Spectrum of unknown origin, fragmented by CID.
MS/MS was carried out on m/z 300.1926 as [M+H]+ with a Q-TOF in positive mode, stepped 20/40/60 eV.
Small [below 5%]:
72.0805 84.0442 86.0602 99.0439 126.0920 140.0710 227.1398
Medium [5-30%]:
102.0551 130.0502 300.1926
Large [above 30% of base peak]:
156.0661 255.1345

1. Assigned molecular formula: C14H25N3O4
2. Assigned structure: CC(C)N1CC(C(=O)N(CCN(C)C)CC(=O)O)CC1=O
